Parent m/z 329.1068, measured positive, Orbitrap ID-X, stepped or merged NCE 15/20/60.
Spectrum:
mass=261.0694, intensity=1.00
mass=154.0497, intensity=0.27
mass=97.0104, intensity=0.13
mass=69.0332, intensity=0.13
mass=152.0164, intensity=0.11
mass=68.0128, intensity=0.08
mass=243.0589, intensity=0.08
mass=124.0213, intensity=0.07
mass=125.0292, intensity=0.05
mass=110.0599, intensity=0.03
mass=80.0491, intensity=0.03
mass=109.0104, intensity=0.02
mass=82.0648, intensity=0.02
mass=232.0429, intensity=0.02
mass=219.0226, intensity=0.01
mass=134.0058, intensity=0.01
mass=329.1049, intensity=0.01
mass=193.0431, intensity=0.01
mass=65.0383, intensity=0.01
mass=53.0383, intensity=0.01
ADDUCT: [M+H]+
NEUTRAL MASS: 328.0994
PRECURSOR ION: C16H17N4O2S+
FRAGMENTS: 261.0694 C13H13N2O2S+, 152.0164 C7H6NOS+, 97.0104 C5H5S+
FORMULA: C16H16N4O2S
RDBE: 11
GROUPS: amide, thiophene, pyrazole
SMILES: O=C(NCC(c1cccs1)n1cccn1)c1cc(C2CC2)on1
